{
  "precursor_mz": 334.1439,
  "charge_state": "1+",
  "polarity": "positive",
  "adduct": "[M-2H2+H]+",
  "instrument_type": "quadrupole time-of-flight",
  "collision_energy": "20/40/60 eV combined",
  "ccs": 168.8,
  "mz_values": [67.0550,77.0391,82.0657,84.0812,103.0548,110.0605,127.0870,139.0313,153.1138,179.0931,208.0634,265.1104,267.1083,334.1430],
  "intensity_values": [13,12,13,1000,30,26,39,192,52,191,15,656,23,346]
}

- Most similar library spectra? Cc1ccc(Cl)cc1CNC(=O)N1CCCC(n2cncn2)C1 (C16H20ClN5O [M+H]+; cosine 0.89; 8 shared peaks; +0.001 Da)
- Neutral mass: 337.1689
- Neutral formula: C18H24FNO4
- Substructure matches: amide; alcohol; benzene ring; aryl fluoride
- Elucidated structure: CCOC1CC(NC(=O)c2ccc(CO)c(F)c2)C12CCOCC2
